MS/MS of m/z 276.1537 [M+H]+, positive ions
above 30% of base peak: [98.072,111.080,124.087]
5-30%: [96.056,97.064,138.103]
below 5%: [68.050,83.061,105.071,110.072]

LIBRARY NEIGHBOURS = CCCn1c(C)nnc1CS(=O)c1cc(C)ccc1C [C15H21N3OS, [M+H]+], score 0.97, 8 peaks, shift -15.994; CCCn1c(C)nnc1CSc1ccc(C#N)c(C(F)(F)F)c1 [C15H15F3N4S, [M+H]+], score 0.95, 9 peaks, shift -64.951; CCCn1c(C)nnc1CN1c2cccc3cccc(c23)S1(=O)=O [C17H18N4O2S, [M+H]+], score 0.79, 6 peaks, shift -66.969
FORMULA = C15H21N3S
FRAGMENTS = 124.087 C6H10N3+, 111.080 C5H9N3+, 98.072 C4H8N3+
SMILES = CCCn1c(C)nnc1CSc1cc(C)ccc1C
INSTRUMENT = Bruker timsTOF Pro 2
COLLISION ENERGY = 60 eV
CCS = 163.6
